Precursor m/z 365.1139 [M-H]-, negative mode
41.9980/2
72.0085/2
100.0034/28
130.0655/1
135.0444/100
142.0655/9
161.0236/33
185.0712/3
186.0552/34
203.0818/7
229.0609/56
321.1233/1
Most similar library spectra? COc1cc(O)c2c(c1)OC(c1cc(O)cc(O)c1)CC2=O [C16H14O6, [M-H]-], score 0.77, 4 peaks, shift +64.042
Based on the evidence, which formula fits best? C20H18N2O5
Exercise: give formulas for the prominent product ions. 229.0609 C12H9N2O3-; 186.0552 C11H8NO2-; 135.0444 C8H7O2-
Count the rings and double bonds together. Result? 13
Class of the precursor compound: Organic acids and derivatives > Carboxylic acids and derivatives
Structure, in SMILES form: C(=Cc1ccc(O)c(O)c1)C(=O)NC(Cc1c[nH]c2ccccc12)C(=O)O
Molecule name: N-Caffeoyltryptophan
Which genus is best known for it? Coffea
Instrument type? Orbitrap ID-X
CE: NCE 30%
